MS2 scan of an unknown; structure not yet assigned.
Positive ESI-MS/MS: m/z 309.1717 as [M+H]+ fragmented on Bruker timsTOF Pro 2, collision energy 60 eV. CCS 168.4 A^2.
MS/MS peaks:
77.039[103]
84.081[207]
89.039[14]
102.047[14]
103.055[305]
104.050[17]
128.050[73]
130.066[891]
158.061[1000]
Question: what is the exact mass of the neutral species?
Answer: 308.1637
Question: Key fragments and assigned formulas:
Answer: 158.061 C10H8NO+; 130.066 C9H8N+; 128.050 C9H6N+; 84.081 C5H10N+; 77.039 C6H5+
Question: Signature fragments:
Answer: 130.066 = indolylmethyl (quinolinium), 84.081 = tetrahydropyridinium (piperidine type), 77.039 = phenyl
Question: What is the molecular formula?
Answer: C18H20N4O
Question: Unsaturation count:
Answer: 11
Question: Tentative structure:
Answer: Cc1[nH]c2ccccc2c1C(=O)N1CCCC(n2cccn2)C1
